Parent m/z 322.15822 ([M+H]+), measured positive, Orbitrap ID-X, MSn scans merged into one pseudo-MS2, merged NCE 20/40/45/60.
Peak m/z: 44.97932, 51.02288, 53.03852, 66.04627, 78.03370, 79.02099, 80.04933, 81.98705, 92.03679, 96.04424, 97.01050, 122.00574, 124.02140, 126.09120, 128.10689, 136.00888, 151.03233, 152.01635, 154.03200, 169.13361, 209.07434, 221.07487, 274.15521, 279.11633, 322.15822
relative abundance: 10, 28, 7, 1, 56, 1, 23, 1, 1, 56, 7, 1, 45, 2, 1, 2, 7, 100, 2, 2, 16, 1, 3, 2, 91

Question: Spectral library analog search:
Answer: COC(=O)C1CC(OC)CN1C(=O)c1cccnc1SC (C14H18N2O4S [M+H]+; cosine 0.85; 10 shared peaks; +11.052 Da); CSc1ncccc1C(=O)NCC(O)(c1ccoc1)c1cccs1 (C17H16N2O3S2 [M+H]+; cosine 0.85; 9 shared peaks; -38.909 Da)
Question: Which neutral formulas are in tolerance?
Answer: C16H23N3O2S (-0.5 ppm), C24H19N (-2.5 ppm), C18H24ClNO2 (+4.3 ppm); 16 CHNOPSFCl formulas within 5 ppm
Question: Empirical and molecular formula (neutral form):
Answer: C16H23N3O2S
Question: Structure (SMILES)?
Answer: CSc1ncccc1C(=O)N1CCCN(C2CCOC2)CC1
